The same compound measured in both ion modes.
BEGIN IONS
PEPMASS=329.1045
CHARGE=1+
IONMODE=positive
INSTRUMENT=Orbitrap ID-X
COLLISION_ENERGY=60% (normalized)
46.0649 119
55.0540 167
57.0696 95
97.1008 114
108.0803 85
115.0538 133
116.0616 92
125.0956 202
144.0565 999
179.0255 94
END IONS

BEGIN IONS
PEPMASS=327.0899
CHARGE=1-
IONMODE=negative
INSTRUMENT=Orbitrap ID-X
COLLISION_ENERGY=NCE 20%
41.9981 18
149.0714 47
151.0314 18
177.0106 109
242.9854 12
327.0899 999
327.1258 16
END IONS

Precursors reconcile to 328.0972 from 329.1045 as [M+H]+, 328.0972 from 327.0899 as [M-H]-.
FORMULA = C18H17ClN2O2
FRAGMENTS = from the [M+H]+ precursor, 179.0255 C10H8ClO+, 116.0616 C9H8+, 115.0538 C9H7+, 108.0803 C7H10N+, 57.0696 C4H9+
SMILES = Cc1ccc(NC(=O)C2CC2c2ccc(Cl)cc2)cc1C(N)=O
